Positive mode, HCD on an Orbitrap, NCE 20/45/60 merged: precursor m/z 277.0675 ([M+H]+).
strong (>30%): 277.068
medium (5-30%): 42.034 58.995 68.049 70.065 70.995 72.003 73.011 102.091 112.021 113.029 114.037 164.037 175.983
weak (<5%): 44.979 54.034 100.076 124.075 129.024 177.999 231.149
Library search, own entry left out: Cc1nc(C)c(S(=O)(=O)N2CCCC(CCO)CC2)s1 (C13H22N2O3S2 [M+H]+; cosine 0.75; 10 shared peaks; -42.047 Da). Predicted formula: C10H16N2O3S2. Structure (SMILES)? COC1CCN(S(=O)(=O)c2sc(C)nc2C)C1.
